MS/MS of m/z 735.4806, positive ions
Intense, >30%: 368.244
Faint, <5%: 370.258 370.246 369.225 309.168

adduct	[2M+H]+
formula	C21H29N5O
smiles	CCN(C)Cc1cccc(CNC(=O)C2CCN(c3ncccn3)CC2)c1
instrument	Bruker timsTOF Pro 2
collision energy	40 eV
ccs	269.2
